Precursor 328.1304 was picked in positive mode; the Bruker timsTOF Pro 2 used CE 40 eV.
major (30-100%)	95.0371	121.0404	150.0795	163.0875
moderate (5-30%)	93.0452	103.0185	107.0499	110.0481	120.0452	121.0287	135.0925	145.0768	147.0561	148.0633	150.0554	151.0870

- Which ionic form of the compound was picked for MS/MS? [M+H]+
- What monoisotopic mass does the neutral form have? 327.1219
- Calculated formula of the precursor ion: C17H18N3O4+
- Major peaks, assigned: 163.0875 C9H11N2O+; 151.0870 C8H11N2O+; 150.0795 C8H10N2O+; 148.0633 C8H8N2O+; 135.0925 C8H11N2+; 121.0404 C6H5N2O+; 103.0185 C7H3O+; 95.0371 C5H5NO+
- Predicted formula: C17H17N3O4
- What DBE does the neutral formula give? 11
- Which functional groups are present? amide; benzene ring; pyridine
- Annotated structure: C(Oc1ccc(C(N)=O)cc1)C(=O)N1CC(C)Oc2ncccc21
